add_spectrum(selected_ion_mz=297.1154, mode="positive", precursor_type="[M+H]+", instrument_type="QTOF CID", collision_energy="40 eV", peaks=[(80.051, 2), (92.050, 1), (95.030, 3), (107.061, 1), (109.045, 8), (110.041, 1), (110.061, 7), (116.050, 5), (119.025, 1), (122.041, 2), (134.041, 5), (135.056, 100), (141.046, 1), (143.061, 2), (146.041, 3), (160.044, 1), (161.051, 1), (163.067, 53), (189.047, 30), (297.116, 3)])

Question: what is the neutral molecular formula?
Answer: C16H13FN4O
Question: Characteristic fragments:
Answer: 109.045 = fluorobenzyl
Question: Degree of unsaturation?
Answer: 12
Question: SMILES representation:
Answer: Cc1cncc(NC(=O)c2ccn(-c3ccc(F)cc3)n2)c1
Question: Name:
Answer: 1-(4-fluorophenyl)-N-(5-methylpyridin-3-yl)-1H-pyrazole-3-carboxamide
